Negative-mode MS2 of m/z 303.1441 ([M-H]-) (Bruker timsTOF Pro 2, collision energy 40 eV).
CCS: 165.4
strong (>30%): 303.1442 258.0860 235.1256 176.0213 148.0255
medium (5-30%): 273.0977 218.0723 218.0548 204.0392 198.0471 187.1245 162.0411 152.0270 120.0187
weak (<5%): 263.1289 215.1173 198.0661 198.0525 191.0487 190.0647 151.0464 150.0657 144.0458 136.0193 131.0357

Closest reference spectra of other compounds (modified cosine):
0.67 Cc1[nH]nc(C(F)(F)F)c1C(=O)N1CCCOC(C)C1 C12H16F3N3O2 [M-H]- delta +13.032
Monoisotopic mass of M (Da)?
304.1511
Determine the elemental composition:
C13H19F3N4O
Which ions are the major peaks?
258.0860 C11H11F3N3O-, 176.0213 C6H3F3N2O-, 148.0255 C5H3F3N2-
Determine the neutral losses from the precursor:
C2H7N (dimethylamine or ethylamine) to 258.0860
Functional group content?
amide, tertiary amine, piperidine, pyrazole, trifluoromethyl
Structure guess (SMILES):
Cc1[nH]nc(C(F)(F)F)c1C(=O)N1CCCC(N(C)C)C1
